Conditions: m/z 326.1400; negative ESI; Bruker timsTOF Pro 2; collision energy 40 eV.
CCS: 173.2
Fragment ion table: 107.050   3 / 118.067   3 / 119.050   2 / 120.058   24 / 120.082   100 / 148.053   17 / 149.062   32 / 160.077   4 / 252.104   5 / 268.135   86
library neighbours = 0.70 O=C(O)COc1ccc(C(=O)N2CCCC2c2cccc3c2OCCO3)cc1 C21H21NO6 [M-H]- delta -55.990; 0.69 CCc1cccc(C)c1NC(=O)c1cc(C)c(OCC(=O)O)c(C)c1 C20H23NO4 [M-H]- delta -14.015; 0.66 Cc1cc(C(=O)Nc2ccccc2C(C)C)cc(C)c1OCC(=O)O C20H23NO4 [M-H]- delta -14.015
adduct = [M-H]-
neutral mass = 327.1471
formula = C19H21NO4
fragments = 268.135 C17H18NO2-, 252.104 C16H14NO2-, 160.077 C10H10NO-, 149.062 C9H9O2-, 148.053 C9H8O2-, 120.082 C8H10N-, 120.058 C8H8O-
smiles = C(=O)(c1cc(C)c(OCC(=O)O)c(C)c1)N(C)c1ccc(C)cc1
